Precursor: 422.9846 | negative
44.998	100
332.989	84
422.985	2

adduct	[M+HCOO]-
neutral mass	377.9877
formula	C12H12FIN2O3
smiles	CC(=O)NCC1CN(c2ccc(I)c(F)c2)C(=O)O1
instrument	Orbitrap ID-X
collision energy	NCE 15
